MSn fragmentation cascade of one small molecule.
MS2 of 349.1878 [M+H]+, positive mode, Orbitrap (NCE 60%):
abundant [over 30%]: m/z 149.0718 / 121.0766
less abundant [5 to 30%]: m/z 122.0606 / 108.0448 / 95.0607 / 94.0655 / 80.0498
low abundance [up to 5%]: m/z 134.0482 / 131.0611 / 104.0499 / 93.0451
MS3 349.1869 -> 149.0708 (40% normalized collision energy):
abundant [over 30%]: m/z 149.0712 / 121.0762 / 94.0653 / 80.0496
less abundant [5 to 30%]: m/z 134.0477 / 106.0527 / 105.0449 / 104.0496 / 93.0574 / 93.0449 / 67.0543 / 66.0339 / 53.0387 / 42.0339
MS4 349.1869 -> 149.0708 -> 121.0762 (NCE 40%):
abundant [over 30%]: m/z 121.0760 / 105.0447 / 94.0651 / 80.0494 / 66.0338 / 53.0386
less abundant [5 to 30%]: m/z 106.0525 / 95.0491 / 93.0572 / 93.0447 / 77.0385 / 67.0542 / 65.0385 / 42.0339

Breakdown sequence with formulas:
C17H25N4O4+ -(C9H16N2O3)-> C8H9N2O+ -(CO)-> C7H9N2+
Q: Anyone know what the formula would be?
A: C17H24N4O4
Q: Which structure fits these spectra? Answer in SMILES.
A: CN(CC(=O)N1CCCC(C(=O)O)C1)C(=O)C1CC1c1cnn(C)c1
